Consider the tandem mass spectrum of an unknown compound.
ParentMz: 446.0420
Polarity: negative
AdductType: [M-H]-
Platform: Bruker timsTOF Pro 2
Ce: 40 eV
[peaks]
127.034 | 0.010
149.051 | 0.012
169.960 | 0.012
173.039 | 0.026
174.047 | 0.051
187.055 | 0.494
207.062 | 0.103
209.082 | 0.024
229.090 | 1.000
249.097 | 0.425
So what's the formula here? C19H16BrF2N5O. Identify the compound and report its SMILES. O=C(Nc1ccc(Br)cc1)N1CCn2c(Cc3cccc(F)c3F)nnc2C1. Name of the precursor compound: N-(4-bromophenyl)-3-[(2,3-difluorophenyl)methyl]-5H,6H,7H,8H-[1,2,4]triazolo[4,3-a]pyrazine-7-carboxamide.
